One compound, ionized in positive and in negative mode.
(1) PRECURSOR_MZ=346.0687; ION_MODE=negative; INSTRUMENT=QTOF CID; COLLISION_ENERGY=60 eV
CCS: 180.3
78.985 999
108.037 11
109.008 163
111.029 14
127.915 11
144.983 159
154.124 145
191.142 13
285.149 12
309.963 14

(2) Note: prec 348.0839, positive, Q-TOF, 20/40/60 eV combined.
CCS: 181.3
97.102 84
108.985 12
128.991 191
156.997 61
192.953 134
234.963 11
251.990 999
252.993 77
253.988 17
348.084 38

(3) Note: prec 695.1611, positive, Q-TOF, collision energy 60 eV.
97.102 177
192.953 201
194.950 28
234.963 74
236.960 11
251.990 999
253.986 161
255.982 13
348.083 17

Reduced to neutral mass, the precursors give 347.0760 from 346.0687 as [M-H]-; 347.0766 from 348.0839 as [M+H]+; 347.0769 from 695.1611 as [2M+H]+.
Formula	C15H19ClFNO3S
Fragments	from the [M+H]+ precursor, 251.990 C8H8ClFNO3S+; 192.953 C6H3ClFO2S+; 156.997 C6H5O3S+; 128.991 C6H3ClF+; 97.102 C7H13+
Smiles	O=C(CS(=O)(=O)c1ccc(F)c(Cl)c1)NC1CCCCCC1
